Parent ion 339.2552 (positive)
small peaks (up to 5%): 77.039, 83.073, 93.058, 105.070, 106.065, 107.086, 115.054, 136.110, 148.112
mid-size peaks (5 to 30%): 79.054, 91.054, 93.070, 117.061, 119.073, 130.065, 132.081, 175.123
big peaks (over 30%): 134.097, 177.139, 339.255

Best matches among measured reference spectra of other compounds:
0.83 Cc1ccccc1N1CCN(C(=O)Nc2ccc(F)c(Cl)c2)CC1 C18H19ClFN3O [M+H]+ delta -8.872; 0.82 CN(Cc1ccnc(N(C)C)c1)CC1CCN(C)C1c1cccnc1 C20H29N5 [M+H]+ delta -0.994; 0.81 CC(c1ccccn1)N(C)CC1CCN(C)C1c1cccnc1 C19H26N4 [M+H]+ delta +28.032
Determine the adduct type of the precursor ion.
[M+H]+
State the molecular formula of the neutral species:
C21H30N4
Which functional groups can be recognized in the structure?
tertiary amine; pyridine; pyrrolidine
Proposed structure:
CC(C)c1cccc(CN(C)CC2CCN(C)C2c2cccnc2)n1
Which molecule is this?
methyl({[(2R,3S)-1-methyl-2-(pyridin-3-yl)pyrrolidin-3-yl]methyl}){[6-(propan-2-yl)pyridin-2-yl]methyl}amine
MS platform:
Bruker timsTOF Pro 2
CE:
stepped 20/40/60 eV
Collision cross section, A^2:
182.2
